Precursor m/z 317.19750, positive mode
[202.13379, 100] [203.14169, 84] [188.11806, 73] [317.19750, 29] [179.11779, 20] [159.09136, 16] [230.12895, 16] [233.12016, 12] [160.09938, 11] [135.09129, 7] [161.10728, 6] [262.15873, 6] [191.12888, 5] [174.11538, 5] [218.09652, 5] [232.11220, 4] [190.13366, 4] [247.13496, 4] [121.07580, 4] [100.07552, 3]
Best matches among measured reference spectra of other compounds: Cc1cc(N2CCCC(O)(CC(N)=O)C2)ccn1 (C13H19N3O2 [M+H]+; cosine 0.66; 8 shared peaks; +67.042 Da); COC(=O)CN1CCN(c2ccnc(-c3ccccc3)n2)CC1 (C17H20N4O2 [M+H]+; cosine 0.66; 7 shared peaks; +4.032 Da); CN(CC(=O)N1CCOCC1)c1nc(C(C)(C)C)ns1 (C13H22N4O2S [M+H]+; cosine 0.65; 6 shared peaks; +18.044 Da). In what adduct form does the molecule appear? [M+H]+. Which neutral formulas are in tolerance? C9H26ClFN8O (0.0 ppm), C8H26FN8O2P (+0.6 ppm), C17H24N4O2 (+0.9 ppm), C17H32OS2 (+2.4 ppm); 11 CHNOPSFCl formulas within 5 ppm. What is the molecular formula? C17H24N4O2. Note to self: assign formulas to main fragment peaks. 230.12895 C13H16N3O+; 203.14169 C12H17N3+; 202.13379 C12H16N3+; 191.12888 C10H15N4+; 188.11806 C11H14N3+; 161.10728 C10H13N2+; 160.09938 C10H12N2+; 159.09136 C10H11N2+. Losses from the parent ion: C4H9NO (morpholine) to 230.12895. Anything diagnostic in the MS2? 100.07552 = methylene-morpholinium. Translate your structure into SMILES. CN(CC(=O)N1CCOCC1)c1nc(C2CC2)nc2c1CCC2. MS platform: Orbitrap ID-X. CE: NCE 60%.
